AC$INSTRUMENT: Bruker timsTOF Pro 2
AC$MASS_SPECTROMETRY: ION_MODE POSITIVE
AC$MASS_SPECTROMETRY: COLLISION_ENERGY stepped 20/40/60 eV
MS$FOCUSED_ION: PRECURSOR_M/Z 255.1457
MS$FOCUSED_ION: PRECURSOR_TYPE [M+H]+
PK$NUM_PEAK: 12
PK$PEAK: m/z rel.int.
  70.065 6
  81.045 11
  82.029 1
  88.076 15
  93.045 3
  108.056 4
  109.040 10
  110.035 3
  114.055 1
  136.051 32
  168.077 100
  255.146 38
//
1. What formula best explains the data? C11H18N4O3
2. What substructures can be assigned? alcohol, methoxy, urea, pyrazole
3. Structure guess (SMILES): C1N(C(=O)Nc2cnn(CCOC)c2)CC1(C)O
